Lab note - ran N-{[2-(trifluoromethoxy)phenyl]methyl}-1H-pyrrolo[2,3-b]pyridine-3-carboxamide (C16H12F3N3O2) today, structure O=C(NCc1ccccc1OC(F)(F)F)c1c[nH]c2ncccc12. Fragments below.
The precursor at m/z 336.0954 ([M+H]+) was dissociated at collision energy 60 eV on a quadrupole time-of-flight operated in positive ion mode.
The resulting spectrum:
peak_list:
  - [65.0395, 3]
  - [83.0301, 28]
  - [89.0393, 2]
  - [90.0343, 5, "C6H4N+"]
  - [91.0421, 13, "C6H5N+"]
  - [92.0500, 27, "C6H6N+"]
  - [102.0341, 3, "C7H4N+"]
  - [109.0453, 91]
  - [117.0452, 16, "C7H5N2+"]
  - [118.0531, 49, "C7H6N2+"]
  - [119.0609, 100, "C7H7N2+"]
  - [122.0610, 3]
  - [144.0563, 13]
  - [145.0404, 9]
  - [147.0560, 6]
CCS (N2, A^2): 177.3
